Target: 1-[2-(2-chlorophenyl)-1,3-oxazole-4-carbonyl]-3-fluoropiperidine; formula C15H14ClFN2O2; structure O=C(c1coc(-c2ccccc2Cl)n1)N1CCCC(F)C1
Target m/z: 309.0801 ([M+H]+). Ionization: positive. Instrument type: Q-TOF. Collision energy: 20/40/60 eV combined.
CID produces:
114.0343 4
115.0417 3
123.0000 28
150.0109 100
178.0057 22
206.0005 47
224.0113 4
235.0274 4
289.0740 16
309.0805 61
CCS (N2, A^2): 166.4
